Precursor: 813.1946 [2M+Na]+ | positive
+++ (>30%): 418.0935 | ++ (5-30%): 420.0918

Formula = C21H18ClN3O3
Precursor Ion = C42H36Cl2N6NaO6+
Instrument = Bruker timsTOF Pro 2
Collision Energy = 20/40/60 eV combined
Ccs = 272.4
